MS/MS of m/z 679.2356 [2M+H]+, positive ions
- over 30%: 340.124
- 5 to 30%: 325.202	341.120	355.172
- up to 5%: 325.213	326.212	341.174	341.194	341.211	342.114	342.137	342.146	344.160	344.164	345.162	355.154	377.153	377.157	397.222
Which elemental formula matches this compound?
C17H17N5OS
What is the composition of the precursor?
C34H35N10O2S2+
Annotate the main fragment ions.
340.124 C17H18N5OS+
MS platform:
Bruker timsTOF Pro 2
Collision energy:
20 eV
CCS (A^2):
251.2
